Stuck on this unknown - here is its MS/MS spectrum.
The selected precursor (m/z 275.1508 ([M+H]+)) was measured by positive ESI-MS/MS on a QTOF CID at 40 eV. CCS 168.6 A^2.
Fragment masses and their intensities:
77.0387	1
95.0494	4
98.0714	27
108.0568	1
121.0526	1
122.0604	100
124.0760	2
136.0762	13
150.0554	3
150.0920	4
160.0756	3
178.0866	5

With [M+H]+ as the ion type, we get M = 275.1508 - 1.0073 = 274.1435.
Of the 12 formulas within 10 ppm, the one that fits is C14H18N4O2 (+2.0 ppm, RDBE 8).
Annotated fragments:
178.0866 C10H12NO2+, loss of C4H7N3
150.0920 C9H12NO+, loss of C5H7N3O
150.0554 C8H8NO2+, loss of C6H11N3
136.0762 C8H10NO+, loss of C6H9N3O
122.0604 C7H8NO+, loss of C7H11N3O
98.0714 C4H8N3+, loss of C10H11NO2
95.0494 C6H7O+, loss of C8H12N4O
Pieces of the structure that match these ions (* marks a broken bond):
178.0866 *CCC(=O)Nc1ccc(OC)cc1
150.0920 *CCC(=O)Nc1ccc(*)cc1
150.0554 *C(=O)Nc1ccc(OC)cc1
136.0762 *CC(=O)Nc1ccc(*)cc1
The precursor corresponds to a C14H18N4O2 species with structure COc1ccc(NC(=O)CCn2nc(C)nc2C)cc1.
